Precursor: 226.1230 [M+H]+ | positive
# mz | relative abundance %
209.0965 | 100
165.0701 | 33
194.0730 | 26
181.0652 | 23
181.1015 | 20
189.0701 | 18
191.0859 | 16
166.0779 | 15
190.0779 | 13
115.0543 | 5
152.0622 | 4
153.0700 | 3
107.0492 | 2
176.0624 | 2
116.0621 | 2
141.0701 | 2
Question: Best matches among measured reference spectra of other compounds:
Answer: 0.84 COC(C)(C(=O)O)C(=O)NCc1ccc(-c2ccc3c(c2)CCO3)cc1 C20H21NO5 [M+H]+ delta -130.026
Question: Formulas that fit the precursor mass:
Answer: C7H17ClFN5 (+0.3 ppm), C15H15NO (+1.6 ppm), C5H13F2N7O (+3.4 ppm), C7H19N3O3S (+4.5 ppm); 5 CHNOPSFCl formulas within 5 ppm
Question: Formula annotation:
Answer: C15H15NO
Question: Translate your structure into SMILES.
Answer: NC1CC1c1ccc(-c2cccc(O)c2)cc1
Question: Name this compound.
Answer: OG-L002
Question: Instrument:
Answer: Orbitrap ID-X
Question: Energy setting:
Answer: NCE 15/20/60 merged
